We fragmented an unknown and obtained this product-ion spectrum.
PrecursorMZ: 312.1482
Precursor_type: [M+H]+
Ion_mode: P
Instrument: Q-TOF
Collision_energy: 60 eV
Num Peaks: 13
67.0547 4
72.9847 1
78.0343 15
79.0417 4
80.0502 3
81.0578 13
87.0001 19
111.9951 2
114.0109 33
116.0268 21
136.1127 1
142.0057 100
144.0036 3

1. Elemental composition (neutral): C15H22ClN3O2
2. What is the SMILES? Cn1cc(Cl)cc1C(=O)NC1CCCC1N1CCC(O)C1
